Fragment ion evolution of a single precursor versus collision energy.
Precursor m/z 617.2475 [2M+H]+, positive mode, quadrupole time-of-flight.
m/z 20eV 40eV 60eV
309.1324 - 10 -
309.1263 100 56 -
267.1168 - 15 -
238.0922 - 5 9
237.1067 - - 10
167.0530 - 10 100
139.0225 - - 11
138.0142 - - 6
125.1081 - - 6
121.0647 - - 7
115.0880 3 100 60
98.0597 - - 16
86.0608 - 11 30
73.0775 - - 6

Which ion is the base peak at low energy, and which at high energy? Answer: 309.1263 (C15H21N2O3S+) and 167.0530 (C9H11OS+), respectively.
FRAGMENTS: 309.1263 C15H21N2O3S+, 237.1067 C12H17N2OS+, 167.0530 C9H11OS+, 115.0880 C5H11N2O+, 98.0597 C5H8NO+, 86.0608 C4H8NO+
FORMULA: C15H20N2O3S
SMILES: COc1ccc(SC(C)C(=O)N2CCNC(=O)CC2)cc1
